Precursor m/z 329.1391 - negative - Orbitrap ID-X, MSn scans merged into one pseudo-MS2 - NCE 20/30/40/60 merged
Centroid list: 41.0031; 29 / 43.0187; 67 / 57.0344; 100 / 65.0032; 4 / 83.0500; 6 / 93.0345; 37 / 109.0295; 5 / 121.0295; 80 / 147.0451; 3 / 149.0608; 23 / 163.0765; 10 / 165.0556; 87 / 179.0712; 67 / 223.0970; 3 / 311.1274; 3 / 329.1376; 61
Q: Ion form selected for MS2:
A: [M-H]-
Q: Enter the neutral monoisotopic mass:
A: 330.1467
Q: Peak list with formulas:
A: 165.0556 C9H9O3-; 121.0295 C7H5O2-; 57.0344 C3H5O-
Q: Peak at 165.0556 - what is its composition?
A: C9H9O3-
Q: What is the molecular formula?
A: C19H22O5
Q: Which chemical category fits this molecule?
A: Phenylpropanoids and polyketides > Diarylheptanoids > Linear diarylheptanoids
Q: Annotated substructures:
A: ketone, phenol, alcohol, benzene ring
Q: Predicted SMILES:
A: O=C(CCc1ccc(O)cc1)CC(O)CCc1ccc(O)c(O)c1
Q: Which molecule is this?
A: (5S)-7-(3,4-dihydroxyphenyl)-5-hydroxy-1-(4-hydroxyphenyl)heptan-3-one
Q: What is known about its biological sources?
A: Curcuma kwangsiensis, Alnus japonica
